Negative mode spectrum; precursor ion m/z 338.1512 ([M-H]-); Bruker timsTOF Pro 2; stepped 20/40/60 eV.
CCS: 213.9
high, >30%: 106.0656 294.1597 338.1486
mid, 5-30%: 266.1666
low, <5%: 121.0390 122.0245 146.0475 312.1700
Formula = C19H21N3O3
Groups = carboxylic acid; amide; aniline nitrogen; benzene ring; pyridine; piperidine
Name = 4-{4-[methyl(phenyl)amino]piperidine-1-carbonyl}pyridine-2-carboxylic acid
Smiles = CN(c1ccccc1)C1CCN(C(=O)c2ccnc(C(=O)O)c2)CC1
